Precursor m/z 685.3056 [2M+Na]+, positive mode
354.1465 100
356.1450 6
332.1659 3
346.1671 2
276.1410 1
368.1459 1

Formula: C14H25N3O4S
Rdbe: 4
Instrument: Bruker timsTOF Pro 2
Collision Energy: stepped 20/40/60 eV
Ccs: 239.4
